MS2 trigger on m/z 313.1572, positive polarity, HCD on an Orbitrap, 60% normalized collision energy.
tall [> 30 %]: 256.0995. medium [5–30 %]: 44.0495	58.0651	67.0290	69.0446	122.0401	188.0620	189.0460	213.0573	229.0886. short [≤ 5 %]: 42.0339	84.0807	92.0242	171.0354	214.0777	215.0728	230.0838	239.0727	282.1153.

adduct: [M+H]+
neutral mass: 312.1499
formula: C16H17FN6
smiles: CN1CCN(c2nc(N)c(C#N)c(-c3ccc(F)cc3)n2)CC1
